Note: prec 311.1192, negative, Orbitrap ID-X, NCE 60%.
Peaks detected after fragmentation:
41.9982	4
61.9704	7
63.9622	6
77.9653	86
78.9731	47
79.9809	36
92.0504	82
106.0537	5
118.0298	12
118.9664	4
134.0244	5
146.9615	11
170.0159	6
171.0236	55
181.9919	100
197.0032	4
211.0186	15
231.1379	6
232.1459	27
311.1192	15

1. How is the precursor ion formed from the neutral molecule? [M-H]-
2. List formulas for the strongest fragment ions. 181.9919 C7H4NO3S-; 171.0236 C6H7N2O2S-; 92.0504 C6H6N-; 78.9731 HNO2S-; 77.9653 NO2S-
3. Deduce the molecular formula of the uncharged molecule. C13H20N4O3S
4. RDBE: 6
5. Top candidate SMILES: CN1CCN(CC(=O)Nc2ccc(S(N)(=O)=O)cc2)CC1
